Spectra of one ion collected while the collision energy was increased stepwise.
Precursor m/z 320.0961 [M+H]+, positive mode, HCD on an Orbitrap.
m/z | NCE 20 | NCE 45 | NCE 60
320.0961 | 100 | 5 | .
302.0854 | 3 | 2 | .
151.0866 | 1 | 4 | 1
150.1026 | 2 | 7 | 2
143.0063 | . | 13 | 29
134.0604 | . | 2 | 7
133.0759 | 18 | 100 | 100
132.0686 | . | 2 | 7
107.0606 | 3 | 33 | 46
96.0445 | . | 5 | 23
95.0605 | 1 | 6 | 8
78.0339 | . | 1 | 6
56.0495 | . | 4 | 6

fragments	143.0063 C7H5ClF+; 107.0606 C6H7N2+; 96.0445 C5H6NO+
formula	C16H15ClFN3O
smiles	O=C(Cc1c(F)cccc1Cl)NC1CN(c2ccccn2)C1
